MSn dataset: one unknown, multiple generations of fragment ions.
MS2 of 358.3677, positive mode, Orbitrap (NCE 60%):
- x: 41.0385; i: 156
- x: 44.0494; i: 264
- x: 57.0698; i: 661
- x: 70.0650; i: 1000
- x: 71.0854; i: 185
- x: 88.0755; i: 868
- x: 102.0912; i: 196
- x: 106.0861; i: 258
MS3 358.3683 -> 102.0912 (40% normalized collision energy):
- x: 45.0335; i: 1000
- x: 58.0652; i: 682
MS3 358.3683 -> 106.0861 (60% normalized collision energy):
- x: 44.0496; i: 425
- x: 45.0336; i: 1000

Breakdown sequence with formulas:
C22H48NO2+ -(C17H36O)-> C5H12NO+
C22H48NO2+ -(C18H36)-> C4H12NO2+
Q: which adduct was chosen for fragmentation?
[M+H]+
What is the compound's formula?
C22H47NO2
Which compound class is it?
Organic nitrogen compounds > Organonitrogen compounds > Amines
2D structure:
CCCCCCCCCCCCCCCCCCN(CCO)CCO
Name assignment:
Stearyldiethanolamine
